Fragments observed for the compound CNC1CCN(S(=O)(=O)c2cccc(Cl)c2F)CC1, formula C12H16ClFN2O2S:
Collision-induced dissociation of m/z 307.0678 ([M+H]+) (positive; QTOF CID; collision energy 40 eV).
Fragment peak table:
82.0661:4 83.0737:4 108.9840:5 128.9909:86 144.9516:2 144.9855:5 148.9630:3 156.9970:39 176.9582:2 192.9525:100 221.9799:10 276.0262:13
CCS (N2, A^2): 163.5
